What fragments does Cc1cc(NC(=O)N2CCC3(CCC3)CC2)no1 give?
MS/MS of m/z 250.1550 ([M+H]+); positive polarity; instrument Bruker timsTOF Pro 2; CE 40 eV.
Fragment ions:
[208.145,6] C11H18N3O+
[152.108,38] C9H14NO+
[126.128,38] C8H16N+
[125.035,65] C5H5N2O2+
[124.076,16] C7H10NO+
[109.101,69] C8H13+
[107.086,18] C8H11+
[98.097,7] C6H12N+
[95.086,17] C7H11+
[91.054,8] C7H7+
[81.070,100] C6H9+
[79.054,40] C6H7+
[77.039,7] C6H5+
[69.993,9]
[67.054,75] C5H7+
[65.039,8] C5H5+
